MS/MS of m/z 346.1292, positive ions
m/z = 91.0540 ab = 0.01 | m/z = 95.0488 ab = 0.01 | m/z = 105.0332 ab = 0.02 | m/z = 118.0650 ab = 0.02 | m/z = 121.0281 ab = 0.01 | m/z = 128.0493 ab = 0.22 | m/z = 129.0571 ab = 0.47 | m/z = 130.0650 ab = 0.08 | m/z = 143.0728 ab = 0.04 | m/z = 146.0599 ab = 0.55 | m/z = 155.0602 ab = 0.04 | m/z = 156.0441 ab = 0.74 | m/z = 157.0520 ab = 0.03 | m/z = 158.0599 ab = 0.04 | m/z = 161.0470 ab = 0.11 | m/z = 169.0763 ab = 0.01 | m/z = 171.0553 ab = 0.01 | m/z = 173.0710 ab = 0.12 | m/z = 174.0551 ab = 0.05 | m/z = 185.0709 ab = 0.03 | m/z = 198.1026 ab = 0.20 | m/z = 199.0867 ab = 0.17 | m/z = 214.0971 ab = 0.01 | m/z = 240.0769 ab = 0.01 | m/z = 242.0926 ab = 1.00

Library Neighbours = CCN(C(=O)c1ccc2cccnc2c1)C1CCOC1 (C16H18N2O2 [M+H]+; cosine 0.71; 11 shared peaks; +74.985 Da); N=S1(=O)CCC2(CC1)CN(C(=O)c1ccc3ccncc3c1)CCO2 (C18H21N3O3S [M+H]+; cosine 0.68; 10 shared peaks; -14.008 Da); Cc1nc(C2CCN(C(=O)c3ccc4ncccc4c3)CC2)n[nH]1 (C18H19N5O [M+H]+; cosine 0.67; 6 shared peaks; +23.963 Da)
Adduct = [M+H]+
Neutral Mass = 345.1226
Candidate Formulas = C19H15N5O2 (-1.9 ppm), C16H24FNO2S2 (-3.8 ppm), C12H21F2NO8 (-4.6 ppm); 32 CHNOPSFCl formulas within 5 ppm
Formula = C19H15N5O2
Smiles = O=C(NCCn1nnc2ccccc2c1=O)c1ccc2ncccc2c1
Instrument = Orbitrap ID-X
Collision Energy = NCE 60%
